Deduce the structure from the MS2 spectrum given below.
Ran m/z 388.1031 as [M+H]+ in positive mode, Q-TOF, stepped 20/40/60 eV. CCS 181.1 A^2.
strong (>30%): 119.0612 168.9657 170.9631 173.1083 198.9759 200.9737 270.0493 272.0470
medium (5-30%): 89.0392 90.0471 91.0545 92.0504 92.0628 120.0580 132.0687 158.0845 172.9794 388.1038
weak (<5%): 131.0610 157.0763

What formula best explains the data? C19H22BrN3O. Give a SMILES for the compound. COc1ccc(Br)cc1CNC(c1nc2ccccc2[nH]1)C(C)C.
